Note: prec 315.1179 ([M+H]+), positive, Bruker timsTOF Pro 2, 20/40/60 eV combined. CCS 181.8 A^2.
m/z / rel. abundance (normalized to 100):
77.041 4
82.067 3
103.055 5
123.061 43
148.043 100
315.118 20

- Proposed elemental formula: C14H19FN2O3S
- Identify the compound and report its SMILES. Cc1ccc(CNC(=O)CN2CCS(=O)(=O)CC2)cc1F
